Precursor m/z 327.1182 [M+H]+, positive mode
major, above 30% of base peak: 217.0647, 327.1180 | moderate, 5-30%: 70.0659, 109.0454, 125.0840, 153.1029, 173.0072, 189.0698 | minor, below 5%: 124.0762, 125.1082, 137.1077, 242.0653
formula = C15H19FN2O3S
diagnostic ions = 109.0454 = fluorobenzyl, 70.0659 = pyrrolinium (proline/pyrrolidine immonium)
rdbe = 7
name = 4-fluoro-N,2-dimethyl-N-[2-oxo-1-(prop-2-en-1-yl)pyrrolidin-3-yl]benzene-1-sulfonamide
smiles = C=CCN1CCC(N(C)S(=O)(=O)c2ccc(F)cc2C)C1=O
instrument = Bruker timsTOF Pro 2
collision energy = 20 eV
ccs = 169.2
